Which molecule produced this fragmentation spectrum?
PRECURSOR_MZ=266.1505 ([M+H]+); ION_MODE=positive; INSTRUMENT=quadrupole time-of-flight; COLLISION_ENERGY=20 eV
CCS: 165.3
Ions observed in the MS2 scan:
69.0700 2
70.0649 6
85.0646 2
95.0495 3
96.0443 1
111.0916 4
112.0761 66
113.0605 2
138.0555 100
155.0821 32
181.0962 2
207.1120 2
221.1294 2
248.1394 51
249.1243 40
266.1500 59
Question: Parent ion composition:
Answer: C13H20N3O3+
Question: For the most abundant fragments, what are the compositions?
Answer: 249.1243 C13H17N2O3+, 248.1394 C13H18N3O2+, 155.0821 C7H11N2O2+, 138.0555 C7H8NO2+, 112.0761 C6H10NO+, 111.0916 C6H11N2+, 95.0495 C6H7O+, 70.0649 C4H8N+
Question: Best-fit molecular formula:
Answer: C13H19N3O3
Question: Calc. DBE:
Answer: 6
Question: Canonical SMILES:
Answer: CCc1nc(C(=O)NC2CCC(=O)NC2C)c(C)o1
